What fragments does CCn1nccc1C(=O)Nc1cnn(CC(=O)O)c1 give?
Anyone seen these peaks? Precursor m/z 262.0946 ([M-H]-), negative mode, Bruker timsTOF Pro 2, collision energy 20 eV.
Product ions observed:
67.030 : 0.07 C3H3N2-; 95.061 : 0.09 C5H7N2-; 122.038 : 0.13; 138.068 : 0.11 C6H8N3O-; 190.099 : 0.59; 191.093 : 0.38; 218.104 : 1.00 C10H12N5O-; 262.091 : 0.02 C11H12N5O3-
